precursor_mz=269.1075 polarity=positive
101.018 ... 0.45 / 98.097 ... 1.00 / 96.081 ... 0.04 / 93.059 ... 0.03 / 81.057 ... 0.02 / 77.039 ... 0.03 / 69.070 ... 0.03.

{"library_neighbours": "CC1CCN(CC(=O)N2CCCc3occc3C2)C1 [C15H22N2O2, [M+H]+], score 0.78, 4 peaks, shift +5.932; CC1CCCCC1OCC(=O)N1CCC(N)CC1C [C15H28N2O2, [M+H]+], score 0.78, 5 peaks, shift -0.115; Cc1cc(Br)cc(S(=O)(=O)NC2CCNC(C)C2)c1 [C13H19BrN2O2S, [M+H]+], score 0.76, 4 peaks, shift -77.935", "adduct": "[M+H]+", "neutral_mass": "268.0994", "formula": "C11H16N4O2S", "fragments": "101.018 C3H5N2S+; 98.097 C6H12N+; 96.081 C6H10N+", "smiles": "C1CC(C)CC(C(N)=O)N1C(=O)c1snnc1C", "instrument": "Bruker timsTOF Pro 2", "collision_energy": "60 eV", "ccs": "158.6"}
